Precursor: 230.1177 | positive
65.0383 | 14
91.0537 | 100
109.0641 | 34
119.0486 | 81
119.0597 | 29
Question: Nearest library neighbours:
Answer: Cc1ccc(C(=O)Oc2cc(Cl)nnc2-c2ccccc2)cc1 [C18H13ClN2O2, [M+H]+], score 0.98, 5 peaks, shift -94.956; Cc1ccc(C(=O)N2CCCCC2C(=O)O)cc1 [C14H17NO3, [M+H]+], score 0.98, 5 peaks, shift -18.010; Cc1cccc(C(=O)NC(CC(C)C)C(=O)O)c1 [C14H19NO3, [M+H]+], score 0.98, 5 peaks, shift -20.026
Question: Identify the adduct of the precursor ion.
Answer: [M+H-H2O]+
Question: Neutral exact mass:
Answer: 247.1208
Question: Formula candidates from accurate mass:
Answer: C14H17NO3 (+0.6 ppm), C12H19F2NS (+1.5 ppm), C9H18ClN5O (+4.0 ppm); 6 CHNOPSFCl formulas within 5 ppm
Question: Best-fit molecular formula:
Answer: C14H17NO3
Question: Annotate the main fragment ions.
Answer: 119.0486 C8H7O+; 91.0537 C7H7+; 65.0383 C5H5+
Question: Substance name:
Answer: 1-(4-methylbenzoyl)piperidine-3-carboxylic acid
Question: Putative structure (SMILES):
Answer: Cc1ccc(C(=O)N2CCCC(C(=O)O)C2)cc1
Question: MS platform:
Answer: Orbitrap ID-X
Question: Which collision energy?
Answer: NCE 60%
